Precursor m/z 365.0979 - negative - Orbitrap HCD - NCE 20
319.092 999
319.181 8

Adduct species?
[M+HCOO]-
Which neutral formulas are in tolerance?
C14H11F3N6 (-0.1 ppm), C17H21O2PS (-0.9 ppm), C11H20F4N2S2 (-2.2 ppm), C13H21ClF4S (+2.6 ppm), C11H12F4N6O (-3.7 ppm); 32 CHNOPSFCl formulas within 5 ppm
Determine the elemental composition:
C14H11F3N6
Annotate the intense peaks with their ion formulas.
319.092 C14H10F3N6-
Structure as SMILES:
FC(F)(F)c1cccc(CNc2cc(-n3cncn3)ncn2)c1
